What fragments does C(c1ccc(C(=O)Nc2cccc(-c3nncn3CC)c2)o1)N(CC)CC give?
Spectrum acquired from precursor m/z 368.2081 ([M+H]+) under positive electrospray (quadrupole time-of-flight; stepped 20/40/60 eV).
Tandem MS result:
368.2087 [100] C20H26N5O2+; 297.1299 [3]; 295.1193 [79] C16H15N4O2+; 267.1253 [10] C15H15N4O+; 267.0876 [3] C14H11N4O2+; 253.1078 [14] C14H13N4O+; 252.1010 [22] C16H14NO2+; 239.0931 [8] C13H11N4O+; 225.0773 [12] C12H9N4O+; 224.0680 [12]; 223.0622 [23] C12H7N4O+; 215.0934 [81] C11H11N4O+; 188.1063 [4]; 187.0620 [30] C9H7N4O+; 109.0291 [4] C6H5O2+; 81.0336 [21] C5H5O+
